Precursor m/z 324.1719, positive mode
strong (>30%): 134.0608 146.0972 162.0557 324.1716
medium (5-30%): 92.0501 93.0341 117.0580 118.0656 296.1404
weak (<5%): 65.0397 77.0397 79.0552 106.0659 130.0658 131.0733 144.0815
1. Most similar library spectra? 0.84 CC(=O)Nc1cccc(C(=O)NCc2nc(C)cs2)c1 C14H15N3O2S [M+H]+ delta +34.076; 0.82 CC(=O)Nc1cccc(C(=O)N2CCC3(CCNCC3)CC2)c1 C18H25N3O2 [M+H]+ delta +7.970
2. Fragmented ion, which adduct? [M+H]+
3. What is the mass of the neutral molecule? 323.1634
4. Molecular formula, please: C19H21N3O2
5. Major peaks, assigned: 162.0557 C9H8NO2+, 146.0972 C10H12N+, 134.0608 C8H8NO+, 118.0656 C8H8N+, 92.0501 C6H6N+
6. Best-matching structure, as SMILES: c1(C2(CNC(=O)c3cccc(NC(C)=O)c3)CCC2)ccccn1
7. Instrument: Bruker timsTOF Pro 2
8. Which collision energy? 20/40/60 eV combined
